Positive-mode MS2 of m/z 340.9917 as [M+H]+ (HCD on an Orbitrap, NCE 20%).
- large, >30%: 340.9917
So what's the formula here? C16H9BrN2O2
